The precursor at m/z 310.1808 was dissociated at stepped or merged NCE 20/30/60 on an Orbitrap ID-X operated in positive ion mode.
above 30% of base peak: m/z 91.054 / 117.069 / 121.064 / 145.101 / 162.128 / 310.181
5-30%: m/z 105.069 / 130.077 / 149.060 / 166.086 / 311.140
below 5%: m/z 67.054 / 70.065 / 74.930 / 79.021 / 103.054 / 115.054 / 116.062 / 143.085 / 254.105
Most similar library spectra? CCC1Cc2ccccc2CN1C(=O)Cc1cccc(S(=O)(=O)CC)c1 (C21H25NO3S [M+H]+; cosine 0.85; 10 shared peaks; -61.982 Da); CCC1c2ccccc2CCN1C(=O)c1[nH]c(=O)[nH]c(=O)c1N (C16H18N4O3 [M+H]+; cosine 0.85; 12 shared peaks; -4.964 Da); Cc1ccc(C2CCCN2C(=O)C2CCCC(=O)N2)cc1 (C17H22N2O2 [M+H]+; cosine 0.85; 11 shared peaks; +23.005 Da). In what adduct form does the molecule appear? [M+H-H2O]+. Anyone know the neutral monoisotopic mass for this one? 327.1834. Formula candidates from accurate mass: C14H31Cl2N3O (-1.0 ppm), C11H27FN5O3P (+1.6 ppm), C20H25NO3 (+2.0 ppm), C18H27F2NS (+2.6 ppm); 13 CHNOPSFCl formulas within 5 ppm. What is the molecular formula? C20H25NO3. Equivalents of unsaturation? 9. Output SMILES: c1ccc(CCC(C)(O)CNC(=O)Cc2cccc(OC)c2)cc1.
